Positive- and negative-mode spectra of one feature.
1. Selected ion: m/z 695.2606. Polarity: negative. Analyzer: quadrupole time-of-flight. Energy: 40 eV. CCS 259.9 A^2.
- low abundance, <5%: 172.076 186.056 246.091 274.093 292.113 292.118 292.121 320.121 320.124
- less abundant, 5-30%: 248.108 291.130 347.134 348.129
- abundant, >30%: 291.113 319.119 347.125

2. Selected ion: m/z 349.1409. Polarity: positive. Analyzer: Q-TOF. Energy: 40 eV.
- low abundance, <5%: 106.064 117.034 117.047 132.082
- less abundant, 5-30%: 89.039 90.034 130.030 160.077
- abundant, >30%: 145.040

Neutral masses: 348.1339 from 695.2606 as [2M-H]-; 348.1336 from 349.1409 as [M+H]+.
Formula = C18H16N6O2
Fragments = from the [2M-H]- precursor, 347.125 C18H15N6O2-
Smiles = O=C(NC1CCN(c2ccccc2)C1=O)c1ccc(-c2nnn[nH]2)cc1
